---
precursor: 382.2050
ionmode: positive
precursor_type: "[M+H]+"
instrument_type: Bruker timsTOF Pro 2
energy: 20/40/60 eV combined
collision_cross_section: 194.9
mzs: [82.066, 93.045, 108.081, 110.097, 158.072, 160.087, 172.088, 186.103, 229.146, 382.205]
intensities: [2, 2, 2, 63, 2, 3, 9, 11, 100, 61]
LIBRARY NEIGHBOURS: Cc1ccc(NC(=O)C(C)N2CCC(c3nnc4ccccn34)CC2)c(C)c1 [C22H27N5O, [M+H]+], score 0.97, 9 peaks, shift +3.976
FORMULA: C21H24FN5O
PRECURSOR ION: C21H25FN5O+
FRAGMENTS: 110.097 C7H12N+
RDBE: 12
SMILES: Cc1ccc(NC(=O)C(C)N2CCC(c3nnc4ccccn34)CC2)c(F)c1
